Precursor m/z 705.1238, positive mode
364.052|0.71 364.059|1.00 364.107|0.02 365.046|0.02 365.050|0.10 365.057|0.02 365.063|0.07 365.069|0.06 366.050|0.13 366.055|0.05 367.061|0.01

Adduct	[2M+Na]+
Formula	C14H16FN3O2S2
Instrument	Bruker timsTOF Pro 2
Collision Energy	40 eV
Ccs	237.3
